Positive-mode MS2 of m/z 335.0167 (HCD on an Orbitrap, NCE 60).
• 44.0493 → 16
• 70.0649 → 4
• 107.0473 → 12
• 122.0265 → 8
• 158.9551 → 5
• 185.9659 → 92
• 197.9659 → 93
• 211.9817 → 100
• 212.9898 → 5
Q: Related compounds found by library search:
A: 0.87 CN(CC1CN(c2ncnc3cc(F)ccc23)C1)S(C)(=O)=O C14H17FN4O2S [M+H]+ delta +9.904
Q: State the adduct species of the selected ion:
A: [M+H]+
Q: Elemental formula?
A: C10H15BrN4O2S
Q: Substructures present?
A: sulfonamide, pyrimidine, aryl bromide
Q: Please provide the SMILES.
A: CN(CC1CN(c2ncc(Br)cn2)C1)S(C)(=O)=O
